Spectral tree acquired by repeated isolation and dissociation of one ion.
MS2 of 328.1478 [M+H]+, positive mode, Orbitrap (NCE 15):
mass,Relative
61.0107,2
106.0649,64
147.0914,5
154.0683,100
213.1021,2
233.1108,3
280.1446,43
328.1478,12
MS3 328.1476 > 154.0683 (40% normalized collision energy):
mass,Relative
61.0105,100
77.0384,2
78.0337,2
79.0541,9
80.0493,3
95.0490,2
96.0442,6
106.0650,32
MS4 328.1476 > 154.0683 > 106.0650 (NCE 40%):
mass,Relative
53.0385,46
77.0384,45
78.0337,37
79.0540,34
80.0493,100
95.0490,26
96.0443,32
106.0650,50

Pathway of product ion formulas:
C18H22N3OS+ -(C10H10N2O)-> C8H12NS+ -(CH4S)-> C7H8N+
Q: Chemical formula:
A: C18H21N3OS
Q: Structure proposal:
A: CSCCC(C(=O)Nc1ccc2c(ccn2C)c1)n1cccc1
